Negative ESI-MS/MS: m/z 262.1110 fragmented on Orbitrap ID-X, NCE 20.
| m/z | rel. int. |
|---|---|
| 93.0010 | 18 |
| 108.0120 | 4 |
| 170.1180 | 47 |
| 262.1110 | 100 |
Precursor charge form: [M-H]-
Composition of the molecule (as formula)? C11H21NO4S
How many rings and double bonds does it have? 2
Resolved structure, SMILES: CCS(=O)(=O)NC(CC1CCCCC1)C(=O)O
